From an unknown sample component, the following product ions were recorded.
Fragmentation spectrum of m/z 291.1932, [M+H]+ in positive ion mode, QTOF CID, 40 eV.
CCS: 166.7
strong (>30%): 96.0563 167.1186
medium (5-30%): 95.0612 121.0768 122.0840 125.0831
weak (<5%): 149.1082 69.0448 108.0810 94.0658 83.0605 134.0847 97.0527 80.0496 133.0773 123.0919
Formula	C14H22N6O
Name	{[(2R,3S)-2-(1-methyl-1H-pyrazol-5-yl)oxan-3-yl]methyl}[(2-methyl-2H-1,2,3-triazol-4-yl)methyl]amine
Smiles	Cn1ncc(CNCC2CCCOC2c2ccnn2C)n1
